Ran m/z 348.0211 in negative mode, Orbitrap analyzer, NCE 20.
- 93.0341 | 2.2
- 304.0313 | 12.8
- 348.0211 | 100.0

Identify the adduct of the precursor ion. [M-H]-
Formula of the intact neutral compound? C12H15NO7S2
What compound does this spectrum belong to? 2-hydroxy-5-[(3-methyl-1,1-dioxo-1lambda6-thiolan-3-yl)sulfamoyl]benzoic acid
Inferred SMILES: CC1(NS(=O)(=O)c2ccc(O)c(C(=O)O)c2)CCS(=O)(=O)C1
